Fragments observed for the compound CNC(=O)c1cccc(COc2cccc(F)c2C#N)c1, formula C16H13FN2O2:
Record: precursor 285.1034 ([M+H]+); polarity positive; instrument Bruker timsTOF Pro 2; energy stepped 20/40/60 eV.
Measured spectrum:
m/z;abundance;annotation
254.0619;1.000;C15H9FNO2+
90.0463;0.576;C7H6+
118.0416;0.375;C8H6O+
89.0385;0.215;C7H5+
285.1036;0.089;C16H14FN2O2+
149.0838;0.057;C9H11NO+
148.0761;0.041;C9H10NO+
